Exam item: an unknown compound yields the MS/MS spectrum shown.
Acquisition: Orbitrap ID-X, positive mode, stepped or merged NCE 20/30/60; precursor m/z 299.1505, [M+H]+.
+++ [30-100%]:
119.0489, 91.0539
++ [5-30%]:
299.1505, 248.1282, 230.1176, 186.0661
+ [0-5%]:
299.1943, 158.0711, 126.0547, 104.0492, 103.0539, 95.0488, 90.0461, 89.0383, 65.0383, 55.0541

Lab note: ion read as [M+H]+, so M = 299.1505 - 1.0073 = 298.1432 Da.
13 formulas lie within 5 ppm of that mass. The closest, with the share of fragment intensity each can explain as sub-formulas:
C16H18N4O2 +0.8 ppm, 98%
C13H19FN4O3 -3.0 ppm, 87%
C14H23N2O3P -4.7 ppm, 81%
Fragment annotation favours C16H18N4O2, with a +0.8 ppm error and RDBE of 10.
Annotated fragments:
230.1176 C14H16NO2+, loss of C2H3N3
186.0661 C10H8N3O+, loss of C6H11NO
119.0489 C8H7O+, loss of C8H12N4O
91.0539 C7H7+, loss of C9H12N4O2; benzyl/tropylium
65.0383 C5H5+, loss of C11H14N4O2
Fragment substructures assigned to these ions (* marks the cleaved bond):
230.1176 *Cc1cccc(C(=O)N2CC3COCC3C2)c1
186.0661 *C(=O)c1cccc(Cn2ccnn2)c1
119.0489 *Cc1cccc(C(*)=O)c1
91.0539 *Cc1cccc(*)c1
Assigned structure O=C(c1cccc(Cn2ccnn2)c1)N1CC2COCC2C1; molecular formula C16H18N4O2.
